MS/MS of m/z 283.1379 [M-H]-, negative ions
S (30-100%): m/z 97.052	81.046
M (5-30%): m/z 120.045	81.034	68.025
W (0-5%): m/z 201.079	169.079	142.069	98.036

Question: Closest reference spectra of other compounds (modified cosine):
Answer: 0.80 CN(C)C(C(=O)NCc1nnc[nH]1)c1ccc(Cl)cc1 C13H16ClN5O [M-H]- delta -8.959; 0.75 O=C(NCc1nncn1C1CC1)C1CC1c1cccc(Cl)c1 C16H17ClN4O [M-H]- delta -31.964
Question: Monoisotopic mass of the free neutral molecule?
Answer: 284.1449
Question: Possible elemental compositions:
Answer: C13H18F2N4O (+1.1 ppm), C13H26F2S2 (+2.7 ppm), C15H21FO4 (+9.8 ppm); 19 CHNOPSFCl formulas within 10 ppm
Question: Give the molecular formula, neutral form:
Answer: C13H18F2N4O
Question: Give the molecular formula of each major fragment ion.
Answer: 201.079 C10H9N4O-; 120.045 C7H6NO-; 97.052 C3H5N4-; 81.034 C5H5O-; 68.025 C2H2N3-
Question: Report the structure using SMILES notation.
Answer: C1CCC(F)(F)CC1C(=O)NCc1nncn1C1CC1
Question: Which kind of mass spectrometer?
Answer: Bruker timsTOF Pro 2
Question: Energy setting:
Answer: 60 eV
Question: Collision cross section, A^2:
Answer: 166.4
